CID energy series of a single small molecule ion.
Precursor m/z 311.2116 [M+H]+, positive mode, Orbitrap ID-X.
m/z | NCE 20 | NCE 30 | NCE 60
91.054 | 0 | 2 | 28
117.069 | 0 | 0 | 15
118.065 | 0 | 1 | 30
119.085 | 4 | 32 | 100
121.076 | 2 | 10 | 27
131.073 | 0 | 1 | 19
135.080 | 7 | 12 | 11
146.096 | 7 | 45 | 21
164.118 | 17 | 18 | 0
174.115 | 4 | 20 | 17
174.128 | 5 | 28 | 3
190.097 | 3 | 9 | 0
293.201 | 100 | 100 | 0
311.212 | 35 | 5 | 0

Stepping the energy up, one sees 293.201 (C20H25N2+) lose its lead to 119.085 (C9H11+).
Exercise: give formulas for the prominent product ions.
293.201 C20H25N2+; 174.128 C12H16N+; 174.115 C11H14N2+; 146.096 C10H12N+; 135.080 C9H11O+; 131.073 C9H9N+; 119.085 C9H11+; 118.065 C8H8N+
Which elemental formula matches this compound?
C20H26N2O
Known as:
1-(4-METHYLPHENYL)-2-[4-(2-METHYLPHENYL)PIPERAZIN-1-YL]ETHAN-1-OL
SMILES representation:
N1(CC(O)c2ccc(C)cc2)CCN(c2ccccc2C)CC1
